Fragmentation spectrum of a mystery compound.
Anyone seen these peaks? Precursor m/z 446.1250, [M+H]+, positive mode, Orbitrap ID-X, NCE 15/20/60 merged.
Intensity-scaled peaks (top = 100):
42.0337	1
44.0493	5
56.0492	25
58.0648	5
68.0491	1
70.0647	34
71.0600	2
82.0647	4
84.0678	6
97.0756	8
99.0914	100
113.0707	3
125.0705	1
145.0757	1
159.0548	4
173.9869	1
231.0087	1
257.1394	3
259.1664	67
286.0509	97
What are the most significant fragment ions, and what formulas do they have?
286.0509 C12H14Cl2N3O+, 259.1664 C13H19N6+, 99.0914 C5H11N2+, 97.0756 C5H9N2+, 84.0678 C4H8N2+, 70.0647 C4H8N+, 56.0492 C3H6N+, 44.0493 C2H6N+
What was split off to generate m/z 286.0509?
C8H8N4
Based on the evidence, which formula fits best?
C20H21Cl2N7O
Rings/DBs:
13
Which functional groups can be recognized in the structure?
tertiary amine, urea, benzene ring, piperazine, aryl chloride
Q: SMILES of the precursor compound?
Cc1ccc(-n2nnnc2CN2CCN(C(=O)Nc3ccc(Cl)c(Cl)c3)CC2)cc1
